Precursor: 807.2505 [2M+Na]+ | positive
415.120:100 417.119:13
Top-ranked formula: C20H22ClFN2O3
Degree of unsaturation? 10
Instrument: Bruker timsTOF Pro 2
CE: 60 eV
Collision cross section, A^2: 265.0
